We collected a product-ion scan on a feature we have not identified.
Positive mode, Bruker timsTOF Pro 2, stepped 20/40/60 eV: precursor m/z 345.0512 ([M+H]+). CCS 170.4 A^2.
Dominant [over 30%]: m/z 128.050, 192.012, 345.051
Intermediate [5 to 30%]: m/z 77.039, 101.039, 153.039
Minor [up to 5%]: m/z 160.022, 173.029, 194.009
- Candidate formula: C17H10F2N2O2S
- SMILES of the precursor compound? c1cnc2c(S(=O)(=O)Nc3c(F)cc(C#C)cc3F)cccc2c1
- Annotated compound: N-(4-ethynyl-2,6-difluorophenyl)quinoline-8-sulfonamide
